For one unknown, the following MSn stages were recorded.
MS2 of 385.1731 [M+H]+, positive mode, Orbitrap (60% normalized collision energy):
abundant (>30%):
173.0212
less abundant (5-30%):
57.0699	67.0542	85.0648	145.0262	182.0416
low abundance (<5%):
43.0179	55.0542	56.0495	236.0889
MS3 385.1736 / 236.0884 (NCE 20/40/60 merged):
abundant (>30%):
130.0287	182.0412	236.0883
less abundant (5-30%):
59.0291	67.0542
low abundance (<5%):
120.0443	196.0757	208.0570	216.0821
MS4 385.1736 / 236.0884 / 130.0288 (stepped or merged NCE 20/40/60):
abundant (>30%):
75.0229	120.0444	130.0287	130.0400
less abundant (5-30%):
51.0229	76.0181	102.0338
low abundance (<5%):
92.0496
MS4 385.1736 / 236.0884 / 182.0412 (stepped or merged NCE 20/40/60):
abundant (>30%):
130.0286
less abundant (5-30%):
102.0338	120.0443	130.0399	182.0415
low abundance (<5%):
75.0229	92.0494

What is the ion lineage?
C19H24F3N2O3+, minus C6H12FNO2 gives C13H12F2NO+, minus C5H8F2 gives C8H4NO+
C19H24F3N2O3+, minus C6H12FNO2 gives C13H12F2NO+, minus C4H6 gives C9H6F2NO+
1. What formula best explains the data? C19H23F3N2O3
2. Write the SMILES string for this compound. C1CC(C(=O)NC2CCN(C(=O)c3ccccc3C(F)(F)F)CC2)CCO1
